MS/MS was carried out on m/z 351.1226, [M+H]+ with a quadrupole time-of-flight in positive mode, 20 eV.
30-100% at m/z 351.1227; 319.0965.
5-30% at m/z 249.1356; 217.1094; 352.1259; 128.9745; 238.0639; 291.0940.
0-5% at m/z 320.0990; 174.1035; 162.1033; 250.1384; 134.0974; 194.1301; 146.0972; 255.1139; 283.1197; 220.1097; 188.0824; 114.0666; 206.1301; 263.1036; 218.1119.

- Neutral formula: C16H19ClN4O3
- List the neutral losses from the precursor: CH4O (methanol) to 319.0965
- Structure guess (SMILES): c1cc(Cl)oc1C(=O)N1CC(c2nc(COC)n[nH]2)C(C2CC2)C1
